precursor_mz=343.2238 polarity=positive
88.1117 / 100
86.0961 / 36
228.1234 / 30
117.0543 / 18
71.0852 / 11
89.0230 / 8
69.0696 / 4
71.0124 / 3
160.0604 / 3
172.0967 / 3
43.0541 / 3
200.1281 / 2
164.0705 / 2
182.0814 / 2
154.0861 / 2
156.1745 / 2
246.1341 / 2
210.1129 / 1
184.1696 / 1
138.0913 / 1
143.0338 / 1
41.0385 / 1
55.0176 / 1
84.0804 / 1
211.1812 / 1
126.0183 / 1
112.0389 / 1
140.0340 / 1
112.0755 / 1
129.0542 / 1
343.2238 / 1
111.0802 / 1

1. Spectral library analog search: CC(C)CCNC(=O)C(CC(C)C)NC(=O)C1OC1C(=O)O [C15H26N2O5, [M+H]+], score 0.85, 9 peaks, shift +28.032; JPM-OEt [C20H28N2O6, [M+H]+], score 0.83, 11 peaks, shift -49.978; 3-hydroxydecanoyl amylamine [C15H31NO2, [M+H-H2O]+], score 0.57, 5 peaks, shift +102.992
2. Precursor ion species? [M+H]+
3. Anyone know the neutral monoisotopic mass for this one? 342.2155
4. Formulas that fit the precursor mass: C14H31FN2O6 (-0.3 ppm), C18H34N2S2 (+0.5 ppm), C13H26F4N6 (+3.0 ppm), C17H30N2O5 (+3.1 ppm); 12 CHNOPSFCl formulas within 5 ppm
5. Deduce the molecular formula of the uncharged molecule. C17H30N2O5
6. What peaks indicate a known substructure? 86.0961 = leucine/isoleucine immonium
7. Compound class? Epoxides / Oxirane carboxylic acids and derivatives
8. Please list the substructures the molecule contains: ester; amide; epoxide
9. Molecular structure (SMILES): CCOC(=O)C1OC1C(=O)NC(CC(C)C)C(=O)NCCC(C)C
10. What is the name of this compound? Aloxistatin
11. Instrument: Orbitrap ID-X
12. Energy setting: NCE 30%
